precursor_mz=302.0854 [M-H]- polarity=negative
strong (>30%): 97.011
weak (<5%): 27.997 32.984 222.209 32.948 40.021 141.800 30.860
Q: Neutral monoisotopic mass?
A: 303.0929
Q: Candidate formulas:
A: C16H17NO3S (-0.8 ppm), C11H24Cl2NO2P (+1.7 ppm), C8H18FN3O6S (+8.7 ppm); 46 CHNOPSFCl formulas within 10 ppm
Q: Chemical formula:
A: C16H17NO3S
Q: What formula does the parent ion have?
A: C16H16NO3S-
Q: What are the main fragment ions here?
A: 97.011 C5H5S-
Q: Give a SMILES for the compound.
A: Cc1cscc1C(=O)NC(c1ccccc1)C(C)C(=O)O
Q: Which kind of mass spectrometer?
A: Bruker timsTOF Pro 2
Q: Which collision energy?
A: 60 eV
Q: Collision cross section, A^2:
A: 184.5
